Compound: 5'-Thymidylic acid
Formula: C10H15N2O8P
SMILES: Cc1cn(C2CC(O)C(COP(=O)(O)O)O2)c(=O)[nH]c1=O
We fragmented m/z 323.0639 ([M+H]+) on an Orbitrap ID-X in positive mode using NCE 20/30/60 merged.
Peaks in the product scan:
>30%: 81.0331. 5-30%: 53.0383. <5%: 207.0761 / 127.0498.
